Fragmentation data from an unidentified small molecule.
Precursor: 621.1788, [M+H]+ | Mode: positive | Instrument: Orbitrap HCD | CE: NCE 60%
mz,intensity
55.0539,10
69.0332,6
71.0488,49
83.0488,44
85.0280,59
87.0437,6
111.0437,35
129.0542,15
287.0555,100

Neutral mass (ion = [M+H]+): 621.1788 - 1.0073 = 620.1715 Da.
Filtering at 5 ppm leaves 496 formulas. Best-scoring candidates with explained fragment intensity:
C25H28N6O13 +0.1 ppm, 100%
C33H32O10S -0.2 ppm, 100%
C27H31F3O13 -0.2 ppm, 100%
C29H32O15 -4.2 ppm, 100%
Tie-break: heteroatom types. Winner C29H32O15 (-4.2 ppm, RDBE 14); runner-up C25H28N6O13 needs more element kinds.
Fragment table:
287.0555 C15H11O6+, loss of C14H22O9
129.0542 C6H9O3+, loss of C23H24O12
111.0437 C6H7O2+, loss of C23H26O13
85.0280 C4H5O2+, loss of C25H28O13
83.0488 C5H7O+, loss of C24H26O14
71.0488 C4H7O+, loss of C25H26O14
55.0539 C4H7+, loss of C25H26O15
These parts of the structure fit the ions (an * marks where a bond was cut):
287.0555 *Oc1cc(O)c2c(=O)c(O*)c(-c3ccc(O)cc3)oc2c1
Formula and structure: C29H32O15; OC1C(O)C(C)OC(Oc2cc(O)c3c(=O)c(OC4OC(C)C(O)C(OC(C)=O)C4O)c(-c4ccc(O)cc4)oc3c2)C1O
Occurs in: Psacalium megaphyllum
